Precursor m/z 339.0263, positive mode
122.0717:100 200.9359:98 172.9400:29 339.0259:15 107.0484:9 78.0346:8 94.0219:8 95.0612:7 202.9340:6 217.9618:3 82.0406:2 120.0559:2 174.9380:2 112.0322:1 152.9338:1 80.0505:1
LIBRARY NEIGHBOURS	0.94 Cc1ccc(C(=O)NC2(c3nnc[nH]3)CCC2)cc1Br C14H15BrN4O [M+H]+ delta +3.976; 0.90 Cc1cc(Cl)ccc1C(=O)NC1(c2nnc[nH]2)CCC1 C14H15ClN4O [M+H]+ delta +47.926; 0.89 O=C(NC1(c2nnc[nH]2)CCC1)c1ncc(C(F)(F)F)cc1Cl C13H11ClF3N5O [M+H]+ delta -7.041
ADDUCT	[M+H]+
NEUTRAL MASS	338.0179
FORMULA	C13H12BrFN4O
PRECURSOR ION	C13H13BrFN4O+
GROUPS	amide, benzene ring, aryl fluoride, aryl bromide
SMILES	C(=O)(NC1(c2nnc[nH]2)CCC1)c1ccc(F)cc1Br
INSTRUMENT	Bruker timsTOF Pro 2
COLLISION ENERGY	20/40/60 eV combined
